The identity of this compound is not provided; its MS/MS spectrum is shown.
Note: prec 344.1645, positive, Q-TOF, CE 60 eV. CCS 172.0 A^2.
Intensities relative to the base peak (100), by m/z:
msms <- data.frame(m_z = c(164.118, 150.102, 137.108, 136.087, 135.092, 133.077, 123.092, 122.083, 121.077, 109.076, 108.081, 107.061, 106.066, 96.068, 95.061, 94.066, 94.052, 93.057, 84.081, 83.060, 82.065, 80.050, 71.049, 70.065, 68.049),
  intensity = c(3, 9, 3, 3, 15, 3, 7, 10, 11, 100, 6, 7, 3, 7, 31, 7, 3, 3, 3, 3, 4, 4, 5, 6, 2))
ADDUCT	[M+H]+
NEUTRAL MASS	343.1566
FORMULA	C15H25N3O4S
SMILES	Cn1nccc1C1CCCN(S(=O)(=O)CCOC2CCOC2)C1
